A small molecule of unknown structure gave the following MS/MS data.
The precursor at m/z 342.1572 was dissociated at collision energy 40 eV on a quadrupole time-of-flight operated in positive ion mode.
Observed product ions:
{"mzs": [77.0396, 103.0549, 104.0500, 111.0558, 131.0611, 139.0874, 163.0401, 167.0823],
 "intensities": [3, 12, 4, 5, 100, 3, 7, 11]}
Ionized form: [M+H]+. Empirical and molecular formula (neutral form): C17H19N5O3. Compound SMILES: O(c1cnn(C)c1)C1COCC1NC(=O)Cn1ncc2ccccc21.
